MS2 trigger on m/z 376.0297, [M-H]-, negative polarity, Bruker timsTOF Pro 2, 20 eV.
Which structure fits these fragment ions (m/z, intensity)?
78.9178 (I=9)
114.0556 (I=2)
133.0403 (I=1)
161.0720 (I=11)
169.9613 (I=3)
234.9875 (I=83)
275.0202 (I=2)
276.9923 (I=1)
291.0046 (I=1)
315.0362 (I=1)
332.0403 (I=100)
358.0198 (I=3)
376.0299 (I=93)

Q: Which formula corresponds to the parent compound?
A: C16H16BrN3O3
Q: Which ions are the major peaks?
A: 332.0403 C15H15BrN3O-, 234.9875 C10H8BrN2-, 161.0720 C9H9N2O-, 78.9178 Br-
Q: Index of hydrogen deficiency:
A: 10
Q: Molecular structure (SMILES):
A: n1(-c2ccc(Br)cc2)ncc(C(=O)N(CC(=O)O)C2CC2)c1C
